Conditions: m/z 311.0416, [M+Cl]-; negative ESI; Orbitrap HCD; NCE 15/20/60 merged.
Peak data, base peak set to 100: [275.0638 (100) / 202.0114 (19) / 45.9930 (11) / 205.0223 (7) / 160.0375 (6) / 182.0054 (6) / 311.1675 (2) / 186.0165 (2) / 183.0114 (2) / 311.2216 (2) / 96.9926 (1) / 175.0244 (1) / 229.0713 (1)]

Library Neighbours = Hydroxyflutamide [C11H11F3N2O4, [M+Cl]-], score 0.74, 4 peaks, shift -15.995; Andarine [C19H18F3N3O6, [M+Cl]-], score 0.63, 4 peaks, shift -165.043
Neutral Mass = 276.0722
Candidate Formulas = C11H11F3N2O3 (+0.1 ppm), C17H12N2S (+0.3 ppm), C13H15ClF2O2 (-2.4 ppm); 20 CHNOPSFCl formulas within 5 ppm
Formula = C11H11F3N2O3
Fragments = 275.0638 C11H10F3N2O3-; 160.0375 C7H5F3N-; 45.9930 NO2-
Class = Trifluoromethylbenzenes
Groups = amide, nitro, benzene ring, trifluoromethyl
Name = flutamide
Smiles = FC(F)(F)c1cc(NC(=O)C(C)C)ccc1[N+](=O)[O-]
